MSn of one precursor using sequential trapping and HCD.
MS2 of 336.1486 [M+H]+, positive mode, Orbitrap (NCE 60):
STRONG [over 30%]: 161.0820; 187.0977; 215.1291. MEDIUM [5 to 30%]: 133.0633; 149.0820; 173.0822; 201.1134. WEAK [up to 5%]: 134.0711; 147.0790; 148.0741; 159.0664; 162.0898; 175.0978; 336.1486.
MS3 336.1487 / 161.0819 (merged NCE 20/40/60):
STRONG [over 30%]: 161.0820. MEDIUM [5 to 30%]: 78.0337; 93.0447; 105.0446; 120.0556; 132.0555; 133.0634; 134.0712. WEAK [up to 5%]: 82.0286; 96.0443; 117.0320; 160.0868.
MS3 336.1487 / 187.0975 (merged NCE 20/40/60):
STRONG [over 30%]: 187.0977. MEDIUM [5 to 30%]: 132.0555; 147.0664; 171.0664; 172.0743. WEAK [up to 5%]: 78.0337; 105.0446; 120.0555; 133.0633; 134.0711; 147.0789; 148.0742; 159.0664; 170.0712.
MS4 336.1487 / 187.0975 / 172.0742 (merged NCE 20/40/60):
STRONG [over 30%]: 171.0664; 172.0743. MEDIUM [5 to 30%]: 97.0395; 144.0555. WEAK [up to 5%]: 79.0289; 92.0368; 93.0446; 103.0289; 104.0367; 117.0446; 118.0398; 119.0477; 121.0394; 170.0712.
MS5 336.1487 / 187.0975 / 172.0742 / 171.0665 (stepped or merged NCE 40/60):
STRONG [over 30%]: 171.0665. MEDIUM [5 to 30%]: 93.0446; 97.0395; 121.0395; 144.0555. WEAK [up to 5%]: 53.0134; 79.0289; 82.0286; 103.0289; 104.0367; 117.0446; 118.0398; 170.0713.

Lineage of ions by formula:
C15H22N5O2S+, minus C7H13NO2S gives C8H9N4+
C15H22N5O2S+, minus C5H11NO2S gives C10H11N4+, minus CH3 gives C9H8N4+, minus H gives C9H7N4+
FORMULA	C15H21N5O2S
SMILES	Cn1c(N2CCCC(NS(=O)(=O)C3CC3)C2)nc2cccnc21
